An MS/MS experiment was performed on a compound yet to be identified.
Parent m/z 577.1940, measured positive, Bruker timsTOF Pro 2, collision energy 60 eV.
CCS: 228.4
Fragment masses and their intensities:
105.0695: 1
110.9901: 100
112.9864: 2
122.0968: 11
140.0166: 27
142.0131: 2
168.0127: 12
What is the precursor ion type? [2M+H]+. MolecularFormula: C15H16N2O2S. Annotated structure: c1ccc(C)c(NC(=O)CNC(=O)c2cccs2)c1C.
